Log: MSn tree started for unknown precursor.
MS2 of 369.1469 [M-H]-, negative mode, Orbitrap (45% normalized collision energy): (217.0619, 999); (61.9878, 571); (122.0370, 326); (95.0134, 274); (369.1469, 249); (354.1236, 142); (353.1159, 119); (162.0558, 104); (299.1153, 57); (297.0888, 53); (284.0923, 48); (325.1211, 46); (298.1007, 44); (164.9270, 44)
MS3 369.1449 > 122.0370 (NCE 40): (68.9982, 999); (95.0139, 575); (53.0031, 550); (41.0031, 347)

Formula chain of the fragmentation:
C20H21N2O5- -(C13H15N2O3)-> C7H6O2-
Formula: C20H22N2O5
Smiles: COc1cc(OC)cc(C(=O)Nc2ccc(N3CCCC3=O)c(OC)c2)c1
